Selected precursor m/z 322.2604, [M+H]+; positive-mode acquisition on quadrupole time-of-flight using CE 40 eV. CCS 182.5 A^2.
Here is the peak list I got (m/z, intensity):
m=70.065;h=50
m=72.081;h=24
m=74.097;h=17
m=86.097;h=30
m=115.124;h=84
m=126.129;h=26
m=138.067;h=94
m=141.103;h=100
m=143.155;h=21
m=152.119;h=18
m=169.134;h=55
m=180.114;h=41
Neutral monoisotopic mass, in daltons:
321.2529
Anything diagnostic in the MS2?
70.065 = pyrrolinium (proline/pyrrolidine immonium)
Assigned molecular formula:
C17H31N5O
Substructures:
tertiary amine; urea; pyrrolidine; pyrazole
Give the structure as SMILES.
CCN(CC)C1CCN(C(=O)Nc2c(C)nn(C(C)C)c2C)C1
